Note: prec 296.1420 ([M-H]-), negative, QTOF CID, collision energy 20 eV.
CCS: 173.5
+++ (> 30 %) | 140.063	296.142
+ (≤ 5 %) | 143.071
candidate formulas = C14H20FN3O3 (+1.4 ppm), C11H25Cl2N5 (+1.9 ppm), C10H19N9S (+2.9 ppm), C12H20ClN7 (+8.1 ppm); 22 CHNOPSFCl formulas within 10 ppm
formula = C14H20FN3O3
fragments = 140.063 C6H7FN3-
smiles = CCc1ncnc(NCC(C(=O)O)C2CCOCC2)c1F
